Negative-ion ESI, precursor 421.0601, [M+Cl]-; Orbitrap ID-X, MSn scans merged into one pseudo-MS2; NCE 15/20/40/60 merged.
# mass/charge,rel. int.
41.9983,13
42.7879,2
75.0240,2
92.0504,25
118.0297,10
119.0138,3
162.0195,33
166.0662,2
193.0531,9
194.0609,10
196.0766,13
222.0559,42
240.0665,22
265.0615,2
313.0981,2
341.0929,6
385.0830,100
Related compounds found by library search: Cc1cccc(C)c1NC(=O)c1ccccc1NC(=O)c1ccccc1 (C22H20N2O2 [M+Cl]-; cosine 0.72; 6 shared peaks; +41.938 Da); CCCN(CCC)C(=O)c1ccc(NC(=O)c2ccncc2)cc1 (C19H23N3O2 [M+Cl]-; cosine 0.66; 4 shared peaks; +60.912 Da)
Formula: C22H14N2O5
What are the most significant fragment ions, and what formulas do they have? 385.0830 C22H13N2O5-; 240.0665 C14H10NO3-; 222.0559 C14H8NO2-; 162.0195 C8H4NO3-; 92.0504 C6H6N-
Diagnostic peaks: 41.9983 = cyanate
Candidate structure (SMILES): O=C(O)c1cccc(NC(=O)c2ccc3c(c2)C(=O)N(c2ccccc2)C3=O)c1
